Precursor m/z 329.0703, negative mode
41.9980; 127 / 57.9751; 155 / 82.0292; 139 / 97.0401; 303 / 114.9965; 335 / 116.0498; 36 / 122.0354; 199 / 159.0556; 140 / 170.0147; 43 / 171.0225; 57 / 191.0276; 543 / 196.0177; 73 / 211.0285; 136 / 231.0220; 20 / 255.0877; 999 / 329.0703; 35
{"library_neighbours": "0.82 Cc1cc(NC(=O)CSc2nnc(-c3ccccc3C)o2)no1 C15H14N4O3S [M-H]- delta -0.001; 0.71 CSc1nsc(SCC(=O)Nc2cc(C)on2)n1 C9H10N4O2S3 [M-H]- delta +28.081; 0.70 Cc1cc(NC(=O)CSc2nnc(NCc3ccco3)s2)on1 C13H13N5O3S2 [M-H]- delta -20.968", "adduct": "[M-H]-", "formula": "C15H14N4O3S", "diagnostic_ions": "41.9980 = cyanate", "rdbe": "11", "smiles": "c1(SCC(=O)Nc2cc(C)on2)nnc(Cc2ccccc2)o1", "instrument": "Orbitrap ID-X", "collision_energy": "20% (normalized)"}
